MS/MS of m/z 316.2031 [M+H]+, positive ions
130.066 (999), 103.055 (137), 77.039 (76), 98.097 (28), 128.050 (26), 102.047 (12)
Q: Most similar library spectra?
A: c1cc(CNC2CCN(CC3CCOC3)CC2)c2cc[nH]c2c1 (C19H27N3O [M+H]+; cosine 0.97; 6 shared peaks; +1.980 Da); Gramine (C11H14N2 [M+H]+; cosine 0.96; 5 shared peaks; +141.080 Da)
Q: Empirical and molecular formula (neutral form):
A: C18H25N3O2
Q: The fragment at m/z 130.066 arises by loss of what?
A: C9H18N2O2
Q: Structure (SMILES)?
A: C1CCN(Cc2cccc3[nH]ccc23)C(COC(=O)NCC)C1
Q: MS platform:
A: Bruker timsTOF Pro 2
Q: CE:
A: 60 eV
Q: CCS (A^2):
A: 173.7
